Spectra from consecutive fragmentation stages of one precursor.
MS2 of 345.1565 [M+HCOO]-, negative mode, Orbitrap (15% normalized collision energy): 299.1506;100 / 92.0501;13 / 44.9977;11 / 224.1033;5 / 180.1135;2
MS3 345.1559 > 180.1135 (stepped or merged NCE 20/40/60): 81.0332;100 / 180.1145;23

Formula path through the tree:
C17H21N4O4- -(C8H7NO3)-> C9H14N3O-
Question: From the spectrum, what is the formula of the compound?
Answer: C16H20N4O2
Question: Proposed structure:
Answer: O=C(Nc1ccccc1)Nc1cnn(CC2CCOCC2)c1
